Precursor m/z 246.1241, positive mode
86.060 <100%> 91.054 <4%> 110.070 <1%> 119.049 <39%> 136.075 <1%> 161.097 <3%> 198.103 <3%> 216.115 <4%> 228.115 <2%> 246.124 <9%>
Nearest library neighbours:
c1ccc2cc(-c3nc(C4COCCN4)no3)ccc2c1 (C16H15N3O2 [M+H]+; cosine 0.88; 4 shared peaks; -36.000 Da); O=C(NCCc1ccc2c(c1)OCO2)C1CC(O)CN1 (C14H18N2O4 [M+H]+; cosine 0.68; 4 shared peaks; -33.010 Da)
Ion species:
[M+H]+
Formulas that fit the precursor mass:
C13H15N3O2 (+1.6 ppm), C8H18F3N3S (-2.2 ppm), C10H16FN3O3 (-3.0 ppm), C11H20NO3P (-5.1 ppm), C12H20ClNO2 (-5.8 ppm); 10 CHNOPSFCl formulas within 10 ppm
State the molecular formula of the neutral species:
C13H15N3O2
Annotated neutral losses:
CH2O (formaldehyde) to 216.115
Predicted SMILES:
Cc1cccc(-c2nc(C3COCCN3)no2)c1
Instrument:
Bruker timsTOF Pro 2
CE:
20 eV
CCS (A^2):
162.2
